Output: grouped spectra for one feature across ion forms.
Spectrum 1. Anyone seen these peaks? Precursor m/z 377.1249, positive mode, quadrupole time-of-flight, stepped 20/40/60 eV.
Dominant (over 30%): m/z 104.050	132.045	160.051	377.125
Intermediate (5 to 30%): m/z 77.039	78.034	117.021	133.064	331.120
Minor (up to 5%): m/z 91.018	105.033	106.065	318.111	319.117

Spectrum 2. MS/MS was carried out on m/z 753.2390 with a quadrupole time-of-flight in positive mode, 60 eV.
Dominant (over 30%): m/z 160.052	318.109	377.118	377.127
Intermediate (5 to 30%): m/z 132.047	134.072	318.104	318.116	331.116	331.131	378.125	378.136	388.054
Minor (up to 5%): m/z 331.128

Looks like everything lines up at 376.1176 from 377.1249 as [M+H]+; 376.1159 from 753.2390 as [2M+H]+ neutral.
formula	C20H16N4O4
fragments	from the [2M+H]+ precursor, 160.052 C8H6N3O+, 134.072 C7H8N3+
name	2-{[4-(1-methyl-1H-1,2,3-benzotriazole-5-amido)naphthalen-1-yl]oxy}acetic acid
smiles	Cn1nnc2cc(C(=O)Nc3ccc(OCC(=O)O)c4ccccc34)ccc21
